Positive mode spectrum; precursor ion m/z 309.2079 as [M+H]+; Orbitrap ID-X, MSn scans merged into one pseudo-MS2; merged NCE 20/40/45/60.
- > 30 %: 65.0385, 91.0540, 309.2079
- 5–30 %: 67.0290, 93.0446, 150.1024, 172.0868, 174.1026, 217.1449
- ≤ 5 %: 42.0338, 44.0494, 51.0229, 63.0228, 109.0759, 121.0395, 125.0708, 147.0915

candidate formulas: C16H33FS2 (-0.5 ppm), C19H24N4 (+1.7 ppm), C16H25FN4O (-2.0 ppm), C18H29ClN2 (-4.2 ppm); 8 CHNOPSFCl formulas within 5 ppm
formula: C19H24N4
fragments: 174.1026 C10H12N3+; 91.0540 C7H7+; 65.0385 C5H5+
diagnostic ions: 91.0540 = benzyl/tropylium
smiles: Cc1cc(C)nc(N2CC3CN(Cc4ccccc4)CC3C2)n1
